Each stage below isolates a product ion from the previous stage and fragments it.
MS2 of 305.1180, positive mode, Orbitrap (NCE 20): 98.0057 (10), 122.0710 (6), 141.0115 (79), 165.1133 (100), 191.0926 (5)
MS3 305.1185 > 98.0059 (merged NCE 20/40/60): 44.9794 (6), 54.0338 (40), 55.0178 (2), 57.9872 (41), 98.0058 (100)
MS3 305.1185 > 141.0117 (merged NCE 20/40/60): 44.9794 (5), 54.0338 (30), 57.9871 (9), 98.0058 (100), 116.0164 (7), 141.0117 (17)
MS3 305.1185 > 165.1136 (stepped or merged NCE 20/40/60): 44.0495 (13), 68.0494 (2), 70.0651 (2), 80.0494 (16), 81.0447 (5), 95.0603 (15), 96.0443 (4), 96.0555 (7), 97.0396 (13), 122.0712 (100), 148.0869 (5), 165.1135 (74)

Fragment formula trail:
C13H17N6OS+ -(C9H13N5O)-> C4H4NS+
C13H17N6OS+ -(C8H12N4)-> C5H5N2OS+
C13H17N6OS+ -(C5H4N2OS)-> C8H13N4+
1. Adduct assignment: [M+H]+
2. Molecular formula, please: C13H16N6OS
3. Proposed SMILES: O=C(NCc1nccs1)N1CCN(c2ncccn2)CC1
